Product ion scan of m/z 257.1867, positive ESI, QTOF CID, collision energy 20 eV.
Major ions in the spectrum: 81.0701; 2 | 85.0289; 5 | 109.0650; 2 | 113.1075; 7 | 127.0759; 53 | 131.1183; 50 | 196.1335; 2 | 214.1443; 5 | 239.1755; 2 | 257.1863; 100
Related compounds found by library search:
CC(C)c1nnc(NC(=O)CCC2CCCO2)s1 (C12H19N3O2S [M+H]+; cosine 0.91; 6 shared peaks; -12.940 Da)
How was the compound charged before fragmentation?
[M+H]+
Best-fit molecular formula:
C13H24N2O3
Label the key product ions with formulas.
131.1183 C6H15N2O+, 127.0759 C7H11O2+, 113.1075 C6H13N2+
Proposed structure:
O=C(CCC1CCCO1)N1CCN(CCO)CC1
